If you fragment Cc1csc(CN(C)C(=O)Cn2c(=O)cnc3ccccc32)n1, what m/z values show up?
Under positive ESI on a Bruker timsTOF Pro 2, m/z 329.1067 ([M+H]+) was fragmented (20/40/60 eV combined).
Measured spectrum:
<p m="329.107" h="4"/> "C16H17N4O2S+",<p m="187.051" h="74"/> "C10H7N2O2+",<p m="159.056" h="30"/> "C9H7N2O+",
<p m="143.064" h="21"/> "C6H11N2S+",<p m="131.061" h="100"/> "C8H7N2+",<p m="112.022" h="6"/> "C5H6NS+",
<p m="104.050" h="9"/>,<p m="100.022" h="9"/> "C4H6NS+",<p m="77.039" h="3"/> "C6H5+"
